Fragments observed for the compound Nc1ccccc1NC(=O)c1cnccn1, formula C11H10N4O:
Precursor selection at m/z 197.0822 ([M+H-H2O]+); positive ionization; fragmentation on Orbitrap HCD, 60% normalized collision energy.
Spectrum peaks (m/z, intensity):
> 30 %: m/z 65.0383; 86.0032; 92.0492 [C6H6N+]; 197.0824 [C11H9N4+]
5–30 %: m/z 52.0180; 79.0288 [C4H3N2+]; 119.0601 [C7H7N2+]; 143.0603; 144.0553; 170.0713 [C10H8N3+]
